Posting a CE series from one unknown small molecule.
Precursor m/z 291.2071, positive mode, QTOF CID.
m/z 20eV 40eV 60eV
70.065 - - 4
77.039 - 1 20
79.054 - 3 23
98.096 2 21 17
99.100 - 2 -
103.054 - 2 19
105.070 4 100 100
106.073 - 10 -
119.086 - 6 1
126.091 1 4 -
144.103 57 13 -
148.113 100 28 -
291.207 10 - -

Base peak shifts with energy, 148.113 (C10H14N+) first, then 105.070 (C8H9+) at the top of the ramp.
ADDUCT	[M+H]+
FRAGMENTS	148.113 C10H14N+, 144.103 C7H14NO2+, 105.070 C8H9+, 103.054 C8H7+, 98.096 C6H12N+, 79.054 C6H7+, 77.039 C6H5+
FORMULA	C17H26N2O2
NAME	N-(2-hydroxyethyl)-3-methyl-N-(2-phenylethyl)piperidine-3-carboxamide
SMILES	CC1(C(=O)N(CCO)CCc2ccccc2)CCCNC1
